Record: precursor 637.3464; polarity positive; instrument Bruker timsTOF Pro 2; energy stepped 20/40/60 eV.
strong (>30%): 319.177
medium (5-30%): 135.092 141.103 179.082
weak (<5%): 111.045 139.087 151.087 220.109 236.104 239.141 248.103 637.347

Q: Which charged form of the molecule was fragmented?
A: [2M+H]+
Q: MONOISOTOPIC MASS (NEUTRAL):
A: 318.1692
Q: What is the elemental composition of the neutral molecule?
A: C16H22N4O3
Q: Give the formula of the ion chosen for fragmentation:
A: C32H45N8O6+
Q: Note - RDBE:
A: 8
Q: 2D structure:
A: O=C1CN(C(=O)C2CCCOC2c2cn[nH]c2)CN1CC1CC1
